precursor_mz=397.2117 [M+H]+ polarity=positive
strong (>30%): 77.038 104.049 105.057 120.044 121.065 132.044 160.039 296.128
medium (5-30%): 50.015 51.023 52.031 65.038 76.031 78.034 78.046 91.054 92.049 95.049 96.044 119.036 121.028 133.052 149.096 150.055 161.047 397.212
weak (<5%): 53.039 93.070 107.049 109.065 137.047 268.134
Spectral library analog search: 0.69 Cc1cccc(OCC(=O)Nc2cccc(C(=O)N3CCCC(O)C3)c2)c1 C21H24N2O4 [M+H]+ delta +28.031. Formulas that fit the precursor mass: C23H28N2O4 (-1.2 ppm), C15H30ClFN6O3 (-1.9 ppm), C23H34ClFS (-2.4 ppm), C12H29F4N6O2P (+4.7 ppm); 38 CHNOPSFCl formulas within 5 ppm. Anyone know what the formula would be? C23H28N2O4. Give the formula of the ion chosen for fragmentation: C23H29N2O4+. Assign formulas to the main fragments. 296.128 C18H18NO3+; 160.039 C9H6NO2+; 132.044 C8H6NO+; 105.057 C7H7N+; 104.049 C7H6N+. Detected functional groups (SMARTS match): amide; benzene ring. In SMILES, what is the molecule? N(C(=O)COc1ccccc1C(C)C)c1ccc(C(=O)NCC2CCCO2)cc1. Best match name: 4-{[(2-isopropylphenoxy)acetyl]amino}-N-(tetrahydro-2-furanylmethyl)benzamide. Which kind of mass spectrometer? Orbitrap ID-X, MSn scans merged into one pseudo-MS2. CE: NCE 20/30/40/60 merged.
